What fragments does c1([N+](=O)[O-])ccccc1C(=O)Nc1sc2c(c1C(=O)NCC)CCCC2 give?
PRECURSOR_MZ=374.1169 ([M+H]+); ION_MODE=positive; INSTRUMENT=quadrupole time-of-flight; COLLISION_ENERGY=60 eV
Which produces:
{"ions": [[104.0264, 100], [151.0101, 22, "C7H5NOS+"], [134.0245, 15, "C7H4NO2+"], [76.0315, 15, "C6H4+"], [150.0197, 7, "C7H4NO3+"], [179.0408, 6, "C9H9NOS+"], [146.0609, 3], [78.0347, 3, "C5H4N+"]]}
Ion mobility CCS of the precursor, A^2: 186.4
